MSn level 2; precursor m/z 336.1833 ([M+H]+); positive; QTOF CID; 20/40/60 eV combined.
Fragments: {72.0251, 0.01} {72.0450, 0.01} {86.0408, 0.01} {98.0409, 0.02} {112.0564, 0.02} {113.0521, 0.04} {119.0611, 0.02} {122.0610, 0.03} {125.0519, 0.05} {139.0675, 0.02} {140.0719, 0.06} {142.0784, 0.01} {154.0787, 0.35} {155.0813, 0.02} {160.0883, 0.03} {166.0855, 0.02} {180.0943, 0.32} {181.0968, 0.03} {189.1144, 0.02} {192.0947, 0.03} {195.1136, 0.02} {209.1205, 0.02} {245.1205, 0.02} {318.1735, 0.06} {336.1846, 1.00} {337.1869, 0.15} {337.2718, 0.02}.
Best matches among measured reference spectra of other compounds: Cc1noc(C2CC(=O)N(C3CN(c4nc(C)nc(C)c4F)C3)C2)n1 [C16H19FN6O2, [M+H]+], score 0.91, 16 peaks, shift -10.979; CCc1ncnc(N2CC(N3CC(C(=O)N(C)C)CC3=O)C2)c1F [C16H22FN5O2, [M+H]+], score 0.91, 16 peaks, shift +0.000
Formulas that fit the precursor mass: C16H22FN5O2 (+0.8 ppm), C18H26ClN3O (-1.2 ppm), C15H29NO5S (-1.9 ppm), C13H26ClF4N3 (+2.6 ppm); 25 CHNOPSFCl formulas within 10 ppm
Which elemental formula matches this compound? C16H22FN5O2
Neutral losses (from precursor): H2O (water) to 318.1735
2D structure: c1(F)c(C)nc(C)nc1N1CC(N2CC(C(=O)N(C)C)CC2=O)C1
